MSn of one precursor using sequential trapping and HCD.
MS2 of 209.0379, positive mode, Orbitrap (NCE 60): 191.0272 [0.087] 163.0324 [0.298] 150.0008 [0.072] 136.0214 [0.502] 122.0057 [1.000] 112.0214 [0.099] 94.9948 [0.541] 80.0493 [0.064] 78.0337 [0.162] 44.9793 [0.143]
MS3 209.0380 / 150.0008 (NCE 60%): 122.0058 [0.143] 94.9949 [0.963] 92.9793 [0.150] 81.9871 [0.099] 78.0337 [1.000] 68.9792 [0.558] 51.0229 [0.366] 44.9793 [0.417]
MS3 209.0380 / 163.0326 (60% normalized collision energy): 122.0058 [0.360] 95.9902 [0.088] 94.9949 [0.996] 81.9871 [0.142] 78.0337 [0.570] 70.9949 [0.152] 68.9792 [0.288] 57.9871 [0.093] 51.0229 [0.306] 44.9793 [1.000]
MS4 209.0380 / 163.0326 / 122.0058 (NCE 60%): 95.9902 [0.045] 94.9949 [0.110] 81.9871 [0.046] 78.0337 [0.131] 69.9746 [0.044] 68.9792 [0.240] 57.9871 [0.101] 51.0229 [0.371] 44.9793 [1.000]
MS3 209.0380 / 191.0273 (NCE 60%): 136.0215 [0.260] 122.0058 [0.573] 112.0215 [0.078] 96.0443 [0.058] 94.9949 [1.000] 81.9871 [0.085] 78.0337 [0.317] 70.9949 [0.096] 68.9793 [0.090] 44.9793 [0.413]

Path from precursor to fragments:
C9H9N2O2S+, minus C2H5NO gives C7H4NOS+
C9H9N2O2S+, minus CH2O2 gives C8H7N2S+, minus C2H3N gives C6H4NS+
C9H9N2O2S+, minus H2O gives C9H7N2OS+
- By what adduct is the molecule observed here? [M+H]+
- Which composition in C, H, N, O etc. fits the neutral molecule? C9H8N2O2S
- Proposed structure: Cc1nc(-c2c[nH]c(C(=O)O)c2)cs1
